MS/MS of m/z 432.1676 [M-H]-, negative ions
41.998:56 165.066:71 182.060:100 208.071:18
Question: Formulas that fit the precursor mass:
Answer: C21H31ClF2NO2P (-0.1 ppm), C23H23N5O4 (-0.3 ppm), C13H29FN5O8P (+2.5 ppm); 74 CHNOPSFCl formulas within 5 ppm
Question: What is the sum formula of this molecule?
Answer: C23H23N5O4
Question: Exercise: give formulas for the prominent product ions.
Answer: 165.066 C8H9N2O2-; 41.998 CNO-
Question: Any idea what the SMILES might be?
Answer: Cc1ccc(-c2cc(C(=O)NCC3CCCC34NC(=O)NC4=O)c3c(C)noc3n2)cc1
Question: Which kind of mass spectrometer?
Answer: Orbitrap ID-X
Question: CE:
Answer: NCE 45
